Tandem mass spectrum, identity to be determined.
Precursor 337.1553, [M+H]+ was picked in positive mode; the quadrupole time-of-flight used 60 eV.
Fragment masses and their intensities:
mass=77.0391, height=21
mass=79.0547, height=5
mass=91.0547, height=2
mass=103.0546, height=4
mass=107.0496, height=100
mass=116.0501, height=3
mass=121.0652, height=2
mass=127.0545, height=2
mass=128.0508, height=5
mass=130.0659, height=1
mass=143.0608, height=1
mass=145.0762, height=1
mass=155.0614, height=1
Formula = C20H20N2O3
Smiles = N#Cc1cccc(C2CN(C(=O)CCc3ccc(O)cc3)CCO2)c1
